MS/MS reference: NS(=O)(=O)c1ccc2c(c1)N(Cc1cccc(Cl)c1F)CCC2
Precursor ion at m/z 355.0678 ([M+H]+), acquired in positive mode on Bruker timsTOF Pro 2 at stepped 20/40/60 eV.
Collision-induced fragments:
107.030:7
108.037:3
116.991:2
117.058:9
130.066:15
131.073:10
132.081:30
143.006:100
147.092:2
211.055:58
212.062:79
239.111:3
274.081:12
275.088:50
355.069:26
Collision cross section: 177.6
